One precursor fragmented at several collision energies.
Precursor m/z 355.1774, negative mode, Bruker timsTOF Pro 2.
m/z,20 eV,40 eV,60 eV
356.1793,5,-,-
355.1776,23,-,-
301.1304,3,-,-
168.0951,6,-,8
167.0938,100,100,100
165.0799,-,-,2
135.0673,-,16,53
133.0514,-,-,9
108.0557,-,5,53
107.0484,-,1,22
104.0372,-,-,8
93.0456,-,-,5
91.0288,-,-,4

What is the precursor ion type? [M-H]-
Which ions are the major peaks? 167.0938 C7H11N4O-; 135.0673 C6H7N4-; 108.0557 C5H6N3-; 107.0484 C7H7O-
Neutral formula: C19H24N4O3
Structure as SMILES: CC=CCOc1cccc(CC(=O)N2CC(OC)C(c3c[nH]nn3)C2)c1
Molecule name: 2-[3-(but-2-en-1-yloxy)phenyl]-1-[(3S,4S)-3-methoxy-4-(1H-1,2,3-triazol-4-yl)pyrrolidin-1-yl]ethan-1-one
